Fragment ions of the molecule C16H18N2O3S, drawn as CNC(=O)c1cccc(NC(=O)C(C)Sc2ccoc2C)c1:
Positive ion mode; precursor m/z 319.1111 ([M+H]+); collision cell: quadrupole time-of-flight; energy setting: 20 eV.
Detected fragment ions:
319.1112 = 0.06; 288.0687 = 0.14; 206.1048 = 0.07; 205.0976 = 0.05; 151.0871 = 1.00; 141.0373 = 0.46; 94.0654 = 0.04; 81.0335 = 0.05
CCS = 178.6
